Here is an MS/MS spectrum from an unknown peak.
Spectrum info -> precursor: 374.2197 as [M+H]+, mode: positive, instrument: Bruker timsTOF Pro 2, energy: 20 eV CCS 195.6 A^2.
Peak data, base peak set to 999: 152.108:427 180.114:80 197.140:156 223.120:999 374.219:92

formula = C19H27N5O3
groups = urea, benzene ring
smiles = Cc1cccc(OCCNC(=O)NCCCn2nc3n(c2=O)CCCC3)c1
